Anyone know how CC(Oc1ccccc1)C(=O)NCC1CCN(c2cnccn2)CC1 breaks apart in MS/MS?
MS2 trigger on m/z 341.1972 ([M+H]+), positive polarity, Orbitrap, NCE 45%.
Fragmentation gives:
84.0803 (0.04)
93.0694 (0.13)
96.0803 (0.05)
108.0552 (0.21)
121.0643 (0.93)
122.0709 (0.09)
124.1116 (0.05)
162.1023 (0.09)
174.1024 (0.20)
175.1102 (0.06)
176.1180 (1.00)
341.1978 (0.09)
